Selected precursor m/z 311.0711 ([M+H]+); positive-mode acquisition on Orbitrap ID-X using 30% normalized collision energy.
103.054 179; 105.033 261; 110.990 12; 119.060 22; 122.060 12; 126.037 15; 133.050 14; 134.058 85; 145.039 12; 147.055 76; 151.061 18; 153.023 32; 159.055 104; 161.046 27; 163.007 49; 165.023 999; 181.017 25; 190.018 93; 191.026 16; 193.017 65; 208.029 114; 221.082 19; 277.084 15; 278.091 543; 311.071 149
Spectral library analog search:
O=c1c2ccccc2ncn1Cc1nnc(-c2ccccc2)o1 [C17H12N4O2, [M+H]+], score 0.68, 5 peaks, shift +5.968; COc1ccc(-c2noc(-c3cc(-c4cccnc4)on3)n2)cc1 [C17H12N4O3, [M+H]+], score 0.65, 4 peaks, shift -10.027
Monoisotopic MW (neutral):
310.0637
Formula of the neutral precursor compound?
C14H10N6OS
Hydrogen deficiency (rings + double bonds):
13
Structure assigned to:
6-{[(5-phenyl-1,3,4-oxadiazol-2-yl)methyl]sulfanyl}-9H-purine
Structure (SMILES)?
n1c[nH]c2c(SCc3nnc(-c4ccccc4)o3)ncnc12
